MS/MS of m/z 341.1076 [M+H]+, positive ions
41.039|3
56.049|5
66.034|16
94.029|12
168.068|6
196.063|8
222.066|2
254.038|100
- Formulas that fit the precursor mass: C13H19ClF2N2O4 (+0.5 ppm), C17H16N4O2S (+2.7 ppm), C15H18FN2O4P (+4.4 ppm); 44 CHNOPSFCl formulas within 5 ppm
- Based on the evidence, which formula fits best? C17H16N4O2S
- Fragmentation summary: 254.038 C13H8N3OS+, 196.063 C12H8N2O+, 66.034 C4H4N+
- State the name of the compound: N-butyryl-N'-(3-[1,3]oxazolo[4,5-b]pyridin-2-ylphenyl)thiourea
- What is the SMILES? CCCC(=O)NC(=S)Nc1cccc(-c2nc3ncccc3o2)c1
- MS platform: Orbitrap ID-X, MSn scans merged into one pseudo-MS2
- CE: merged NCE 20/30/40/60
